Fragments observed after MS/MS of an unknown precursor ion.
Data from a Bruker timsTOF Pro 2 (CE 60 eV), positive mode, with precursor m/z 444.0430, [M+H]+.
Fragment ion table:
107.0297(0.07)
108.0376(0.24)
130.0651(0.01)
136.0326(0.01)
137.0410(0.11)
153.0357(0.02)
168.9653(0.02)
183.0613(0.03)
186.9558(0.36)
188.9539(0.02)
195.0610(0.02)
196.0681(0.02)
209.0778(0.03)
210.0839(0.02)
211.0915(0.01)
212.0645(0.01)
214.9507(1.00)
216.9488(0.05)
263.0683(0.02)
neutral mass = 443.0344
precursor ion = C19H18BrF3NO3+
fragments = 214.9507 C8H5BrFO+; 186.9558 C7H5BrF+; 107.0297 C7H4F+
formula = C19H17BrF3NO3
rdbe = 10
smiles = Cc1ccc(F)c(C(=O)N2CCOC(c3cccc(OC(F)F)c3)C2)c1Br
